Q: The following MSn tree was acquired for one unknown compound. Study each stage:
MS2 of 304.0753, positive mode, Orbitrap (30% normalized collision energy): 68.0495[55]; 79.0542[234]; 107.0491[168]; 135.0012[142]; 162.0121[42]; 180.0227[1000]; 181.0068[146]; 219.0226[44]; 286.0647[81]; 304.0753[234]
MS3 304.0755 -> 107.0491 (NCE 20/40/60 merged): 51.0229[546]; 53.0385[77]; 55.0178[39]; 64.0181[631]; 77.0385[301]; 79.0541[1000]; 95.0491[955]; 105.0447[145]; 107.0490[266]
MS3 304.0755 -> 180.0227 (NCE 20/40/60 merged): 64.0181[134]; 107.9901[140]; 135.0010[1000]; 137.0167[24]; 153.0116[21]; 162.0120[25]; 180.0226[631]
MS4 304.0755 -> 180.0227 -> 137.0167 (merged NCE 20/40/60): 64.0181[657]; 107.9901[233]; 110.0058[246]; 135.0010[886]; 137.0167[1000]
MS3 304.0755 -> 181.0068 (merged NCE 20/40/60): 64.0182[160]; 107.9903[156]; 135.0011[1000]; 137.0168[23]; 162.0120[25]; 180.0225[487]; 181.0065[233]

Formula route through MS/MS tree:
C14H14N3O3S+ -(C7H7N3O2S)-> C7H7O+
C14H14N3O3S+ -(C7H8O2)-> C7H6N3OS+ -(CHNO)-> C6H5N2S+
ADDUCT: [M+H]+
FORMULA: C14H13N3O3S
SMILES: O=C(O)C1CC2CCC1N2C(=O)c1ncnc2ccsc12
